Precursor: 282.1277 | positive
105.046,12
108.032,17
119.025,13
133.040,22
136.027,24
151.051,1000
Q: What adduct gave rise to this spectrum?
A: [M+H]+
Q: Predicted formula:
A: C13H19N3O2S
Q: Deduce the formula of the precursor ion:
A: C13H20N3O2S+
Q: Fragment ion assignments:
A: 151.051 C7H7N2O2+
Q: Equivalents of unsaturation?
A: 6
Q: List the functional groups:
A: urea; thioether; pyridine
Q: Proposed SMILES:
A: Cn1cc(NC(=O)N2CCSC(C)(C)C2)ccc1=O
Q: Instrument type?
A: Bruker timsTOF Pro 2
Q: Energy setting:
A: 40 eV
Q: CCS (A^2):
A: 171.4
